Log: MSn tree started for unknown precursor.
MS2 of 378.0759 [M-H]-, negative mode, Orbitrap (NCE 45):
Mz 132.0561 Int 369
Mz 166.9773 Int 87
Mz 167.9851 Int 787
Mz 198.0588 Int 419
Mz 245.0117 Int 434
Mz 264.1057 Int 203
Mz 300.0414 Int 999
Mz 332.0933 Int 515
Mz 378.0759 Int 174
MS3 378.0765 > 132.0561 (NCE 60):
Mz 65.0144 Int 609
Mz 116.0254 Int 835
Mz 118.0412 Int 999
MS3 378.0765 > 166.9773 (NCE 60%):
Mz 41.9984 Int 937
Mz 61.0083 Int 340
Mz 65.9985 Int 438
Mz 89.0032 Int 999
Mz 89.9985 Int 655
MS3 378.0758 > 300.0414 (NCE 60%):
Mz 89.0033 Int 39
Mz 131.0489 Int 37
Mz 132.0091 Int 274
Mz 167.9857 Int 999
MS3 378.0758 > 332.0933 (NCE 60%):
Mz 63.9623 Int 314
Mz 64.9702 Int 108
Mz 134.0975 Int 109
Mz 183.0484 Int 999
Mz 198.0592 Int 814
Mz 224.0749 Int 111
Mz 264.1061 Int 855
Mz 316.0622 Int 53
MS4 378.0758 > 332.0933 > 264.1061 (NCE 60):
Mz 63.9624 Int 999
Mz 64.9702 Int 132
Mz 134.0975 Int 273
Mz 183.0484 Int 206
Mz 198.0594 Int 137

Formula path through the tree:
C19H13ClN5O2- -(C12H7ClN2O2)-> C7H6N3-
C19H13ClN5O2- -(C5H4N)-> C14H9ClN4O2-
1. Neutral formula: C19H14ClN5O2
2. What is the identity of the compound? N-[3-chloro-4-(pyridin-4-yloxy)phenyl]-3-methyl-2H-pyrazolo[3,4-b]pyridine-5-carboxamide
3. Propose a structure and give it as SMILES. Cc1[nH]nc2ncc(C(=O)Nc3ccc(Oc4ccncc4)c(Cl)c3)cc12
